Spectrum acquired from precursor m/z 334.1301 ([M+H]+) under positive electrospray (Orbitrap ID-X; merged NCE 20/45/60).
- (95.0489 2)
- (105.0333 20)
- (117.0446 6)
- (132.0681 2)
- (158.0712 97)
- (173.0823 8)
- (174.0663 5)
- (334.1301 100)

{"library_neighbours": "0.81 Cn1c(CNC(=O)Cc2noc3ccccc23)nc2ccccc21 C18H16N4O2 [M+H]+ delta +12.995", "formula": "C18H15N5O2", "fragments": "174.0663 C9H8N3O+; 173.0823 C9H9N4+; 158.0712 C9H8N3+; 117.0446 C7H5N2+; 105.0333 C7H5O+", "diagnostic_ions": "105.0333 = benzoyl", "smiles": "Cn1cnc2cc(-c3noc(CNC(=O)c4ccccc4)n3)ccc21", "name": "N-{[3-(1-METHYL-1H-1,3-BENZODIAZOL-5-YL)-1,2,4-OXADIAZOL-5-YL]METHYL}BENZAMIDE"}
